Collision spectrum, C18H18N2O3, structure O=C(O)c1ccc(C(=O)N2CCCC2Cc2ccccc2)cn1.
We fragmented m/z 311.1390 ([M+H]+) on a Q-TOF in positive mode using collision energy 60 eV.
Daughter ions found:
strong (>30%): 91.0548 105.0214 115.0549 141.0704 167.0740
medium (5-30%): 77.0264 146.0844 188.1078
